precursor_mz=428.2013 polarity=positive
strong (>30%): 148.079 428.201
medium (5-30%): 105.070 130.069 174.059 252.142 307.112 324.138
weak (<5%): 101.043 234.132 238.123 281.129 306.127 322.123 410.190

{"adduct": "[M+H]+", "candidate_formulas": "C20H28ClF2N5O (-2.4 ppm), C23H29N3O3S (+2.5 ppm), C16H34N3O6PS (+8.0 ppm), C19H25N9OS (+8.8 ppm); 120 CHNOPSFCl formulas within 10 ppm", "formula": "C23H29N3O3S", "smiles": "Cc1ccc(CNC(=O)c2cccc(CNC(=O)N3CCS(=O)CC(C)C3)c2)cc1", "instrument": "Bruker timsTOF Pro 2", "collision_energy": "20 eV", "ccs": "208.4"}
